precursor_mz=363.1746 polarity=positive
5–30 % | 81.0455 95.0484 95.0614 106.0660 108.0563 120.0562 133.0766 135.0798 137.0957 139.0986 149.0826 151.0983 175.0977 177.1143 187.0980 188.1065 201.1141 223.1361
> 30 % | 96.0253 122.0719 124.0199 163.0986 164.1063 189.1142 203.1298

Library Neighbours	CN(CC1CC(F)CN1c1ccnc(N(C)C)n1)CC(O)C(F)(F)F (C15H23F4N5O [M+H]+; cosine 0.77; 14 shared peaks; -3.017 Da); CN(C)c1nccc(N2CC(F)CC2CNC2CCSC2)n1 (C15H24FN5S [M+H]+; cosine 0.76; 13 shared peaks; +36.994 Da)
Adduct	[M+H]+
Formula	C17H20F2N6O
Rdbe	10
Smiles	CN(C)c1nccc(N2CC(F)CC2CNC(=O)c2ccncc2F)n1
Instrument	Bruker timsTOF Pro 2
Collision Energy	60 eV
Ccs	181.0
